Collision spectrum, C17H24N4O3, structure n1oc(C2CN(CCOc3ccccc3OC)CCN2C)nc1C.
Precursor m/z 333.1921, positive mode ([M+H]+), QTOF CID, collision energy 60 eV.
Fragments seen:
70.0657: 5 C4H8N+, 77.0385: 9 C6H5+, 82.0528: 3 C4H6N2+, 82.0657: 13 C5H8N+,
83.0243: 4 C3H3N2O+, 83.0606: 28 C4H7N2+, 91.0544: 5 C7H7+, 93.0337: 5 C6H5O+,
95.0496: 10 C6H7O+, 95.0608: 3 C5H7N2+, 97.0767: 48 C5H9N2+, 98.0841: 100 C5H10N2+,
110.0841: 4 C6H10N2+, 111.0921: 15 C6H11N2+, 121.0290: 6 C7H5O2+, 122.0361: 7 C5H4N3O+,
123.0438: 4 C7H7O2+, 125.1075: 4 C7H13N2+, 136.0528: 4 C6H6N3O+
